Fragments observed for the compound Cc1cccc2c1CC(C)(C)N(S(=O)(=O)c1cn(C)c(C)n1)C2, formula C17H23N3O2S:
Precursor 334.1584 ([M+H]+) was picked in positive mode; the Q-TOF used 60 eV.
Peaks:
mass = np.array([129.070, 105.070, 144.094, 131.086, 91.055, 115.055, 119.086, 128.063, 117.070, 116.062, 143.086, 142.078, 159.117, 77.039, 103.055, 79.055, 127.055, 141.070, 157.102])
ab = np.array([100, 54, 34, 31, 28, 26, 18, 18, 18, 14, 12, 11, 8, 6, 6, 6, 5, 3, 3])
ion = ["C10H9+", "C8H9+", "C11H12+", "C10H11+", "C7H7+", "C9H7+", "C9H11+", "C10H8+", "C9H9+", "C9H8+", "C11H11+", "C11H10+", "C12H15+", "C6H5+", "C8H7+", "", "", "C11H9+", "C12H13+"]
CCS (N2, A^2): 173.5
